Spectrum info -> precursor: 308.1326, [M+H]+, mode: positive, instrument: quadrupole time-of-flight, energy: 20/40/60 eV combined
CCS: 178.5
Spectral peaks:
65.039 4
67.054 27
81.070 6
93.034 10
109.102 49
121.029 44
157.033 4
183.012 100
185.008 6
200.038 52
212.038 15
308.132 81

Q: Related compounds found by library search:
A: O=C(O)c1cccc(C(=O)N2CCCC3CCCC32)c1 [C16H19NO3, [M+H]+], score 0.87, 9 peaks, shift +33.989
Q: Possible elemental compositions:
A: C16H19ClFN3 (+0.6 ppm), C11H16F3N5O2 (-0.9 ppm), C16H21NO3S (+3.6 ppm), C15H24Cl2FN (-5.4 ppm); 29 CHNOPSFCl formulas within 10 ppm
Q: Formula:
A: C16H21NO3S
Q: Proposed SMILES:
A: CS(=O)(=O)c1ccc(C(=O)NCCC2=CCCCC2)cc1
